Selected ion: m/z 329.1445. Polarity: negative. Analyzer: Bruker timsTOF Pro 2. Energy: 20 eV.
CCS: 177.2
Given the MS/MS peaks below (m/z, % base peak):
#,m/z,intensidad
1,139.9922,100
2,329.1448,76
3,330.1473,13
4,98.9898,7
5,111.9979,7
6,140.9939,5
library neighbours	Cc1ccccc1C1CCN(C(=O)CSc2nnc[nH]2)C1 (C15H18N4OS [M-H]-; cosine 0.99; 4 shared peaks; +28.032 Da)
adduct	[M-H]-
candidate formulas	C17H22N4OS (+1.0 ppm), C15H24FN2O3P (+2.8 ppm), C12H17F3N8 (-3.2 ppm), C13H24F2O7 (+8.4 ppm), C17H27FOS2 (+9.2 ppm); 47 CHNOPSFCl formulas within 10 ppm
formula	C17H22N4OS
smiles	CCC(c1ccccc1)C1CCCN1C(=O)CSc1nnc[nH]1
name	1-[2-(1-phenylpropyl)pyrrolidin-1-yl]-2-(4H-1,2,4-triazol-3-ylsulfanyl)ethan-1-one
